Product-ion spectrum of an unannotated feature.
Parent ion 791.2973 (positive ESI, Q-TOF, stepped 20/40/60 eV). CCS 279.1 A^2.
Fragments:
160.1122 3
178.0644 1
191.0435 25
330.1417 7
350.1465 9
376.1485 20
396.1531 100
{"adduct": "[2M+H]+", "fragments": "396.1531 C19H21F3N3O3+; 330.1417 C18H18F2N3O+", "formula": "C19H20F3N3O3", "rdbe": "10", "groups": "carboxylic acid; amide; benzene ring; piperidine; pyrazole; trifluoromethyl", "smiles": "CCn1ncc(C(=O)N2CCC(C(=O)O)(c3ccccc3)CC2)c1C(F)(F)F", "name": "1-[1-ethyl-5-(trifluoromethyl)-1H-pyrazole-4-carbonyl]-4-phenylpiperidine-4-carboxylic acid"}
